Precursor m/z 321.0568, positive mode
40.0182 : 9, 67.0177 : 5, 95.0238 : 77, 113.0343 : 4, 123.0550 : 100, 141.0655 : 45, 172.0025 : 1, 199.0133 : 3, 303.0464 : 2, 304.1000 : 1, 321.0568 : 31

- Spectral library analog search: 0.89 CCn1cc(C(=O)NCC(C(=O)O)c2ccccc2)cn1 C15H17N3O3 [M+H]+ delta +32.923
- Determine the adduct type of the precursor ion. [M+H]+
- Which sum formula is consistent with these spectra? C14H13ClN4OS
- In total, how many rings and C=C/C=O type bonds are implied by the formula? 10
- Give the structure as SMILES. CCn1ccc(C(=O)Nc2nc3c(C)cc(Cl)cc3s2)n1
- MS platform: Orbitrap ID-X, MSn scans merged into one pseudo-MS2
- Which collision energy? NCE 20/30/40/60 merged
